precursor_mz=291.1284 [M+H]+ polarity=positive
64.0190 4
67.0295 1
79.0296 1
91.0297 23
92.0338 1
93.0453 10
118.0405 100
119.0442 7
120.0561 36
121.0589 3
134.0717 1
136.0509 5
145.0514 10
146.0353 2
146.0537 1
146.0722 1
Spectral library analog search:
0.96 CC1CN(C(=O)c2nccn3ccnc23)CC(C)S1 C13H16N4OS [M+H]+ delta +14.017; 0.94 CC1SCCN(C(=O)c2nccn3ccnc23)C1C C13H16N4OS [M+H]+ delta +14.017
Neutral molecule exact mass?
290.1201
Molecular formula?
C14H18N4OS
What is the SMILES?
CC(C)C1CN(C(=O)c2nccn3ccnc23)CCS1
Instrument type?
Bruker timsTOF Pro 2
CE:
60 eV
